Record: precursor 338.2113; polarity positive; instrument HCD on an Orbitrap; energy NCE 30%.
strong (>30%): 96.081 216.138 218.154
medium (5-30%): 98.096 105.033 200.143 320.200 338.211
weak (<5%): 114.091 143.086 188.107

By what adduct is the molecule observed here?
[M+H]+
What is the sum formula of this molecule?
C22H27NO2
Give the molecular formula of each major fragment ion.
218.154 C14H20NO+, 216.138 C14H18NO+, 200.143 C14H18N+, 98.096 C6H12N+, 96.081 C6H10N+
Anyone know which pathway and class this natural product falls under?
Alkaloids > Lysine alkaloids
SMILES:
N1(C)C(CC(=O)c2ccccc2)CCCC1CC(O)c1ccccc1
Chemical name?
lobeline
Anyone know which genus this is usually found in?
Lobelia
